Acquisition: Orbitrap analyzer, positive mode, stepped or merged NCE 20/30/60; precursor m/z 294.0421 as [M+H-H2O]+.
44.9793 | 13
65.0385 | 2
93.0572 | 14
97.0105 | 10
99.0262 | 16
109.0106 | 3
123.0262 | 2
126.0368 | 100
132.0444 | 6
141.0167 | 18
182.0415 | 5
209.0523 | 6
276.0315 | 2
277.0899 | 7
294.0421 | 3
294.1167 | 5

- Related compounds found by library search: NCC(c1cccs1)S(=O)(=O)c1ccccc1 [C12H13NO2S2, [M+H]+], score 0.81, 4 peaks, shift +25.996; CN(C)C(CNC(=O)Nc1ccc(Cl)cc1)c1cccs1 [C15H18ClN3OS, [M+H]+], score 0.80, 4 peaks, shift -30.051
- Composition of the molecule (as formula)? C14H14FNO2S2
- What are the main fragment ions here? 141.0167 C7H6FS+; 126.0368 C6H8NS+; 99.0262 C5H7S+; 97.0105 C5H5S+; 44.9793 CHS+
- Detected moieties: amide, alcohol, thioether, benzene ring, thiophene, aryl fluoride
- SMILES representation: O=C(CSc1ccc(F)cc1)NCC(O)c1ccsc1
